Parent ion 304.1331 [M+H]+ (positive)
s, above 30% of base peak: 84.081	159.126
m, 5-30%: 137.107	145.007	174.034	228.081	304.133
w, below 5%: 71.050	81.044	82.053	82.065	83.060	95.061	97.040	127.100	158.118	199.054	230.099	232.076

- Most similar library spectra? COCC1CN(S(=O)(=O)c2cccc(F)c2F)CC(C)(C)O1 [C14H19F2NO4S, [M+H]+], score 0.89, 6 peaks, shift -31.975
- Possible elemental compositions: C12H21N3O4S (+1.8 ppm), C13H17N7S (-2.6 ppm), C17H18FNO3 (-4.1 ppm), C9H20ClF2N5O2 (-5.1 ppm), C11H24F2NO2PS (+8.2 ppm); 39 CHNOPSFCl formulas within 10 ppm
- Candidate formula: C12H21N3O4S
- Structure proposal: COCC1CN(S(=O)(=O)c2ccnn2C)CC(C)(C)O1
- Instrument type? Bruker timsTOF Pro 2
- Collision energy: 20/40/60 eV combined
- Collision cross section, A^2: 172.6
